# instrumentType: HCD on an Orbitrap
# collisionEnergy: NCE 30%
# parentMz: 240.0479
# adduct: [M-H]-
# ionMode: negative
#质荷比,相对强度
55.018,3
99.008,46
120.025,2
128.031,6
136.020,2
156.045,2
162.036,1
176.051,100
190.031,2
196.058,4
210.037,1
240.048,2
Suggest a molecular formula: C11H9F2NO3. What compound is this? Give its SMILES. O=C(O)C1CC(=O)N(c2ccc(F)cc2F)C1.
